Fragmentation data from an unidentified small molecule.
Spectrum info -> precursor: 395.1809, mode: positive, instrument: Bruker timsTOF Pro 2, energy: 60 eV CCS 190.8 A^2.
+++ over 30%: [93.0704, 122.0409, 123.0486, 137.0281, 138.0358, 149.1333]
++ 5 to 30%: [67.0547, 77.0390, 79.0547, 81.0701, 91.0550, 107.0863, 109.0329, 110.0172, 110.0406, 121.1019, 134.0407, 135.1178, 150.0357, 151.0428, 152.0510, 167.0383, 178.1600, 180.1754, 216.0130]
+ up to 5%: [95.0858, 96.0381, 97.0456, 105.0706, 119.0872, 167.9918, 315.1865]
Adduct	[M+H]+
Formula	C20H27FN2O3S
Smiles	CN(CC12CC3CC(CC(C3)C1)C2)C(=O)c1cc(F)ccc1NS(C)(=O)=O
